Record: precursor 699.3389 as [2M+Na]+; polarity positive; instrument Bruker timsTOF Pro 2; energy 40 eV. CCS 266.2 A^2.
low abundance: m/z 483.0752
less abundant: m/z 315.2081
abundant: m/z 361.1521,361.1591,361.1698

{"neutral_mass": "338.1743", "formula": "C19H22N4O2", "precursor_ion": "C38H44N8NaO4+"}
